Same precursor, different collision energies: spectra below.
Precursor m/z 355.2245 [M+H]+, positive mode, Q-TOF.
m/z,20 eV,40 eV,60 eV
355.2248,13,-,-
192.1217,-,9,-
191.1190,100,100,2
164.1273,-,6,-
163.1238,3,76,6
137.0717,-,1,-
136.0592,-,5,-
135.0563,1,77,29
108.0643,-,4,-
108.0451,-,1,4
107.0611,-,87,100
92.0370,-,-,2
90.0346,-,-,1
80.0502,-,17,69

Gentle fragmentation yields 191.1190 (C11H15N2O+) as the main ion, while stronger fragmentation makes 107.0611 (C6H7N2+) the main ion.
formula: C19H26N6O
smiles: CC(C)Cn1ncc(C(=O)N2CCN(c3cccnn3)CC2)c1C1CC1
